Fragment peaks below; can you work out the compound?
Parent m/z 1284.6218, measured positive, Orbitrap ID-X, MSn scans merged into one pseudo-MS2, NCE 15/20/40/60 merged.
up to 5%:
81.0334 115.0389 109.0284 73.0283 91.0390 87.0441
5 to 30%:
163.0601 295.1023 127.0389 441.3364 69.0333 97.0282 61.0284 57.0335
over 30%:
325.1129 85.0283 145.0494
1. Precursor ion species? [M+NH4]+
2. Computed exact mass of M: 1266.5881
3. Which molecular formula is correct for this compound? C59H94O29
4. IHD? 13
5. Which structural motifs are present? carboxylic acid; ester; alcohol; glycoside
6. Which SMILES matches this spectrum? C1(OC(=O)C23CCC(C)(C)CC2C2=CCC4C5(C)CCC(OC6OCC(O)C(O)C6O)C(C)(C(=O)O)C5CCC4(C)C2(C)CC3)OC(COC2OC(CO)C(O)C(O)C2OC2OC(CO)C(O)C(O)C2O)C(O)C(OC2OC(CO)C(O)C(O)C2O)C1O
7. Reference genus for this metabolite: Dianthus
